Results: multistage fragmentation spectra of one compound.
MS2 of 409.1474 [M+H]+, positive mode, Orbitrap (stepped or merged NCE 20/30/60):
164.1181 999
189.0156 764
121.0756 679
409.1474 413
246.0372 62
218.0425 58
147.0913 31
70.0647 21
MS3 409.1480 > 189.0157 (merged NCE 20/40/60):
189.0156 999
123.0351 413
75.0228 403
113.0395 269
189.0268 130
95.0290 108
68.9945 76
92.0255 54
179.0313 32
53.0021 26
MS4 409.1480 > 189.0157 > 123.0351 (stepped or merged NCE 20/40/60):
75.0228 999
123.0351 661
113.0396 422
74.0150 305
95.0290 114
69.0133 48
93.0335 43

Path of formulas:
C19H20F3N4O3+ -(C11H16N4O)-> C8H4F3O2+
Best-fit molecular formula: C19H19F3N4O3
Top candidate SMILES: O=C(NCC(=O)N1CCN(c2ccccn2)CC1)c1ccc(OC(F)(F)F)cc1
Identify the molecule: N-{2-OXO-2-[4-(PYRIDIN-2-YL)PIPERAZIN-1-YL]ETHYL}-4-(TRIFLUOROMETHOXY)BENZAMIDE
